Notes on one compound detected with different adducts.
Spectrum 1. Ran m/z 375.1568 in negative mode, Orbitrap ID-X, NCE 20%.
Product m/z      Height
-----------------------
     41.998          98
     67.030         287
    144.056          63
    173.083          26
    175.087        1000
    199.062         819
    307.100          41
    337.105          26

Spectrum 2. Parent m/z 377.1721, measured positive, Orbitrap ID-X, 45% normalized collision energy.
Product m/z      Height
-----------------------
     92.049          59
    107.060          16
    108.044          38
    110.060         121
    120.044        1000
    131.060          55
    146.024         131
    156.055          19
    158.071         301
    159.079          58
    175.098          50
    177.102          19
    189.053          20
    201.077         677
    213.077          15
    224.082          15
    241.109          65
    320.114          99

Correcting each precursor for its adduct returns 376.1641 from 375.1568 as [M-H]-; 376.1648 from 377.1721 as [M+H]+.
{"formula": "C20H20N6O2", "fragments": "from the [M+H]+ precursor, 320.114 C17H14N5O2+, 201.077 C10H9N4O+, 158.071 C9H8N3+, 146.024 C8H4NO2+, 120.044 C7H6NO+", "smiles": "O=C(NCc1cccnc1-n1ccnc1)Nc1cccc(C(=O)NC2CC2)c1"}
